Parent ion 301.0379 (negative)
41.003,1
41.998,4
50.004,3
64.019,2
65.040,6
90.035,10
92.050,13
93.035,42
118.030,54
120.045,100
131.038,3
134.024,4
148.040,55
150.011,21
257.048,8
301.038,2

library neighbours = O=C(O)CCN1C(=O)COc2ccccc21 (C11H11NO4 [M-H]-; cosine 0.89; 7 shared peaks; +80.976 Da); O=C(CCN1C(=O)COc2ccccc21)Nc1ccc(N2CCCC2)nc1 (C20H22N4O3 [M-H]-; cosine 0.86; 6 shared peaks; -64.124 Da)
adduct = [M-H]-
formula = C15H11ClN2O3
precursor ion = C15H10ClN2O3-
fragments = 148.040 C8H6NO2-; 120.045 C7H6NO-; 118.030 C7H4NO-
smiles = c1(NC(=O)Cn2c(=O)oc3ccccc32)ccc(Cl)cc1
instrument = Orbitrap ID-X, MSn scans merged into one pseudo-MS2
collision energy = merged NCE 15/20/30/40/60
